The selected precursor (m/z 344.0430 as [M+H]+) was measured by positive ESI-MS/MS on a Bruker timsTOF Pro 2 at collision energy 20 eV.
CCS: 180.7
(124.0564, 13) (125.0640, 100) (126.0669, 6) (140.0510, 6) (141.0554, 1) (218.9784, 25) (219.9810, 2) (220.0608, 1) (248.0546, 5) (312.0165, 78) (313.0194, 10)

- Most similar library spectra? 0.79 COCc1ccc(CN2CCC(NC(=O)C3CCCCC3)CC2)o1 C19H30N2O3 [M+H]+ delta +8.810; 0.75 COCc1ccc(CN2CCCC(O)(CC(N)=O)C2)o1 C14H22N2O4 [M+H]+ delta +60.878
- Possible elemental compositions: C16H10ClN3O4 (-0.8 ppm), C10H11ClN7O3P (+2.3 ppm), C14H14FNO4S2 (+2.6 ppm), C9H12F2N3O7P (-6.9 ppm), C13H7FN7O2P (-7.5 ppm); 108 CHNOPSFCl formulas within 10 ppm
- Best-fit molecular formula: C14H14FNO4S2
- Precursor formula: C14H15FNO4S2+
- Fragmentation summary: 312.0165 C13H11FNO3S2+, 218.9784 C7H7O4S2+, 124.0564 C7H7FN+
- Sum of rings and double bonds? 8
- Connectivity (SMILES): COC(=O)c1scc(C)c1S(=O)(=O)Nc1ccc(C)cc1F
- Identified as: methyl 3-[(2-fluoro-4-methylphenyl)sulfamoyl]-4-methylthiophene-2-carboxylate
